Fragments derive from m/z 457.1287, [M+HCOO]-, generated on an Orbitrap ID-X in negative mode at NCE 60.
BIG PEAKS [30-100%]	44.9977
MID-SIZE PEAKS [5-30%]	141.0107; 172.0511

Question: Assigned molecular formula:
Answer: C21H21ClN4O3
Question: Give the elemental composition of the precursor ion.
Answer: C22H22ClN4O5-
Question: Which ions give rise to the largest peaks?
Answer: 172.0511 C9H6N3O-; 141.0107 C7H6ClO-
Question: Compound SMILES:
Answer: Cc1cc(OCC(=O)NCCCn2nc(-c3ccncc3)ccc2=O)ccc1Cl
